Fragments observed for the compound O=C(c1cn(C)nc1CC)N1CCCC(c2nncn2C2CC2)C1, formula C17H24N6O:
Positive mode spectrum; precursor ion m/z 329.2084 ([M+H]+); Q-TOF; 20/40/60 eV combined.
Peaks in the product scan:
[82.0285,0.02] | [92.0495,0.02] | [109.0763,0.08] | [122.0476,0.02] | [137.0714,1.00] | [219.1243,0.05] | [329.2090,0.35]
